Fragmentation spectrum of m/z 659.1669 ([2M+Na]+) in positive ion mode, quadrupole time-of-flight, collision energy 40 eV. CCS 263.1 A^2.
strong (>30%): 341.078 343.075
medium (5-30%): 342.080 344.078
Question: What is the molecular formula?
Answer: C15H15ClN4O2
Question: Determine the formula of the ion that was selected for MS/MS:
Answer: C30H30Cl2N8NaO4+
